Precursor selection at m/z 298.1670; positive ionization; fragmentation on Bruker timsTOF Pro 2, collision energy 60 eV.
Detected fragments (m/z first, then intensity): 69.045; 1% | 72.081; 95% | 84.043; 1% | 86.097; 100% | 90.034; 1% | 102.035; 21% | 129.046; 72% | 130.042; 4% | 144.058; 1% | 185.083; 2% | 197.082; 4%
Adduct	[M+H]+
Neutral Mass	297.1590
Formula	C16H19N5O
Smiles	c1(-c2cccc(C#N)c2)nnc(C)n1CC(=O)N(CC)CC
Name	2-[3-(3-cyanophenyl)-5-methyl-4H-1,2,4-triazol-4-yl]-N,N-diethylacetamide
